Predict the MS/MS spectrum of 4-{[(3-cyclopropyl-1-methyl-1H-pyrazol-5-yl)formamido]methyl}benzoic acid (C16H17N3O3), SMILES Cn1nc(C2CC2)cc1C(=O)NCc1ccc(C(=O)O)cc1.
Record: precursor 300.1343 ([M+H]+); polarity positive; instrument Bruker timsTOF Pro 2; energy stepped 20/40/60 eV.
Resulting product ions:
LARGE, > 30 % | 300.1348 [C16H18N3O3+],107.0500 [C7H7O+]
MEDIUM, 5–30 % | 135.0451 [C8H7O2+],95.0611 [C5H7N2+],123.0925 [C7H11N2+],77.0390 [C6H5+],282.1228 [C16H16N3O2+]
SMALL, ≤ 5 % | 149.0715 [C8H9N2O+],272.1025 [C14H14N3O3+],83.0606 [C4H7N2+],79.0546 [C6H7+],123.0562 [C6H7N2O+]
Collision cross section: 181.9
